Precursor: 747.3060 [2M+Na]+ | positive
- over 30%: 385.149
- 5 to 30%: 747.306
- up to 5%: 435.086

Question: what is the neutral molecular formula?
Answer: C17H22N4O5
Question: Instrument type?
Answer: Bruker timsTOF Pro 2
Question: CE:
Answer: 20 eV
Question: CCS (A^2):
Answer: 256.0
